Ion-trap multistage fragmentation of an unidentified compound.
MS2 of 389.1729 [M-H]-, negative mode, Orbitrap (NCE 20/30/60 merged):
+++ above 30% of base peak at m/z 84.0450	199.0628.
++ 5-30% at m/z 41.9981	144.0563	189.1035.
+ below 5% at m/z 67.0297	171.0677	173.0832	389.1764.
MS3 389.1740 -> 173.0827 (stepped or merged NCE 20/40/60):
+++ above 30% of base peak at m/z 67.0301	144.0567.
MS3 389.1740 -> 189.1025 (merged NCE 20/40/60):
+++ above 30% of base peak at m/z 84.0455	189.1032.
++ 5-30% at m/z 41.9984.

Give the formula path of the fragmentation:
C21H21N6O2- -(C12H12N2O2)-> C9H9N4-
C21H21N6O2- -(C10H8N4O)-> C11H13N2O-
formula: C21H22N6O2
smiles: O=C(NCc1ccc(-n2ccnc2)nc1)Nc1ccc(CN2CCCC2=O)cc1
